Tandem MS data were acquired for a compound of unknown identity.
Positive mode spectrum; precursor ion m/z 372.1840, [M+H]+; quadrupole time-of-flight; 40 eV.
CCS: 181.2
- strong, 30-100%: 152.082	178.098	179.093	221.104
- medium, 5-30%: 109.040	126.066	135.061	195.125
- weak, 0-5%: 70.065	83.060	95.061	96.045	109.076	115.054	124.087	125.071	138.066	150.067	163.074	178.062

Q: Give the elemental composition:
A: C19H22FN5O2
Q: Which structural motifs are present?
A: methoxy, aniline nitrogen, urea, benzene ring, piperazine, pyrimidine, aryl fluoride
Q: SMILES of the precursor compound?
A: COc1ccnc(N2CCN(C(=O)NC3CC3c3ccc(F)cc3)CC2)n1
